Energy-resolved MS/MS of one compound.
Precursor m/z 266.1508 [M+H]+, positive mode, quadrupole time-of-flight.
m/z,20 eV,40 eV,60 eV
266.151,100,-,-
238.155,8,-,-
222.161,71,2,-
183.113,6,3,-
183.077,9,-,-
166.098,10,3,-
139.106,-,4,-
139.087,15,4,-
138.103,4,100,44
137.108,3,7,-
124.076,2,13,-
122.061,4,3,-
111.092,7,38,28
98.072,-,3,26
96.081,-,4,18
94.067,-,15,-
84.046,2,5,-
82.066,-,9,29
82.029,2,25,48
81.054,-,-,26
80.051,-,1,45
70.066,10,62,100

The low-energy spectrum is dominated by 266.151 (C13H20N3O3+), the high-energy spectrum by 70.066 (C4H8N+).
Key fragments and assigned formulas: 222.161 C12H20N3O+, 166.098 C8H12N3O+, 139.087 C7H11N2O+, 138.103 C7H12N3+, 124.076 C7H10NO+, 111.092 C6H11N2+, 96.081 C6H10N+, 94.067 C6H8N+. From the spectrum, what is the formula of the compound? C13H19N3O3. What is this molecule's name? 5-tert-butyl-3-(1-cyclopropyl-2-oxopyrrolidin-3-yl)-2,3-dihydro-1,3,4-oxadiazol-2-one. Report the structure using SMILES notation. CC(C)(C)c1nn(C2CCN(C3CC3)C2=O)c(=O)o1.
